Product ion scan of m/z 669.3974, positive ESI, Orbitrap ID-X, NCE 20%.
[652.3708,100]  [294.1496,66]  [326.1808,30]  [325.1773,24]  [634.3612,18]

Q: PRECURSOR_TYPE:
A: [M+NH4]+
Q: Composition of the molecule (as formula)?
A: C34H53NO11
Q: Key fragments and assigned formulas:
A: 652.3708 C34H54NO11+, 634.3612 C34H52NO10+, 294.1496 C19H20NO2+
Q: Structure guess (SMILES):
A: C=CCN1CCC23c4c5ccc(O)c4OC2C(OCCOCCOCCOCCOCCOCCOCCOC)CCC3(O)C1C5
Q: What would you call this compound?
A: Naloxegol
